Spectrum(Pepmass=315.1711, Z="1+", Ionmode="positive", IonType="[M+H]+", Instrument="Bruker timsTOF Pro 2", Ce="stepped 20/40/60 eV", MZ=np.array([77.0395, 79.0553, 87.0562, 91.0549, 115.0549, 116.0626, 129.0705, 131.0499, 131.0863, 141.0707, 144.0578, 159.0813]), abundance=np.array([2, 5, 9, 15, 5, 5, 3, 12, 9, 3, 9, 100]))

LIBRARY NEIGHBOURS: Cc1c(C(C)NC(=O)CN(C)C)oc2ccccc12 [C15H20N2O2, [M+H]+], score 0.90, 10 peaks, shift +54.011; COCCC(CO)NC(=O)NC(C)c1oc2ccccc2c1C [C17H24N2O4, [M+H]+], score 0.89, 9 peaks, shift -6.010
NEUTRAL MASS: 314.1630
FORMULA: C18H22N2O3
DIAGNOSTIC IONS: 77.0395 = phenyl
SMILES: Cc1c(C(C)NC(=O)NC2C=CC(CO)C2)oc2ccccc12
